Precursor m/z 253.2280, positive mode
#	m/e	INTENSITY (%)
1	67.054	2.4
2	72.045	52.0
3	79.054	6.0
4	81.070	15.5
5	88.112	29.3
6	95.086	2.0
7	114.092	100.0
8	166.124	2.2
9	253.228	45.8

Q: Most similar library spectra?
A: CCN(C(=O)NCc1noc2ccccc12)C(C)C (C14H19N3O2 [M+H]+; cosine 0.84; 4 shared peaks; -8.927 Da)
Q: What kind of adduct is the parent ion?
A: [M+H-H2O]+
Q: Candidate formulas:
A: C15H30N2O2 (+2.1 ppm)
Q: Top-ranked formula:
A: C15H30N2O2
Q: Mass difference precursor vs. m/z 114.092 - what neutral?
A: C9H17N
Q: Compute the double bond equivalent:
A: 2
Q: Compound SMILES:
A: CC(C)N(CC)C(=O)NCCCC1CCCCC1O
Q: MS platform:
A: Bruker timsTOF Pro 2
Q: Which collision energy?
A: 20/40/60 eV combined
Q: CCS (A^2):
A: 161.4
